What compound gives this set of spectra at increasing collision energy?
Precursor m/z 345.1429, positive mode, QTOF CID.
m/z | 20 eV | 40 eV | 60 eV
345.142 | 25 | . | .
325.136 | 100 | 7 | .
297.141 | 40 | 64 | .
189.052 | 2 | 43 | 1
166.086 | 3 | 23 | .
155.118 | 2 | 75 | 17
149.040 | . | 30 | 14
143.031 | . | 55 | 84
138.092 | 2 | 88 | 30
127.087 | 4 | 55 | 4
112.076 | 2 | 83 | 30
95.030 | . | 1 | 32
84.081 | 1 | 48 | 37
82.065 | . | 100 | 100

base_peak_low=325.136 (C16H19F2N2O3+); base_peak_high=82.065 (C5H8N+)
ADDUCT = [M+H]+
FORMULA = C16H19F3N2O3
NAME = 1-{2-[2-(trifluoromethyl)phenoxy]propanoyl}piperidine-4-carboxamide
SMILES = CC(Oc1ccccc1C(F)(F)F)C(=O)N1CCC(C(N)=O)CC1
